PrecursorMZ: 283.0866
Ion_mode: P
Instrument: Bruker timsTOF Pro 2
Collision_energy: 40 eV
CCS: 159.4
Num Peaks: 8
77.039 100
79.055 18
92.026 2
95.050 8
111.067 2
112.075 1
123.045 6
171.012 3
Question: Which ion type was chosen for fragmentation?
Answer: [M+H]+
Question: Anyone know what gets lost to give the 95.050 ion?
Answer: C5H8N4O2S
Question: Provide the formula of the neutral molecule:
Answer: C11H14N4O3S
Question: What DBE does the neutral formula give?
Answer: 7
Question: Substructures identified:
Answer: methoxy; sulfonamide; benzene ring
Question: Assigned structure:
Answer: CCc1n[nH]c(NS(=O)(=O)c2ccccc2OC)n1
Question: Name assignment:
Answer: N-(3-ethyl-1H-1,2,4-triazol-5-yl)-2-methoxybenzene-1-sulfonamide
